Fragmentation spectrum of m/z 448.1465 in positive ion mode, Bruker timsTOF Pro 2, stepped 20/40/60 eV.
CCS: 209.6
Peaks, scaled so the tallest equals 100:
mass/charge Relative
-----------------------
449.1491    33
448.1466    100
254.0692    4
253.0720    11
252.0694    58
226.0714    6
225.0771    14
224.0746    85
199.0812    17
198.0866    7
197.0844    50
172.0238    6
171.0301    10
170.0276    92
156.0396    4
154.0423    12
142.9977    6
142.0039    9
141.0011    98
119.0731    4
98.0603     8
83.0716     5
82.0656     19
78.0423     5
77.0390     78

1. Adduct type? [M+H]+
2. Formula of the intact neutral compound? C22H26ClN3O3S
3. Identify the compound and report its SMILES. O=C(C1CCN(S(=O)(=O)c2ccccc2)CC1)N1CCN(c2cccc(Cl)c2)CC1
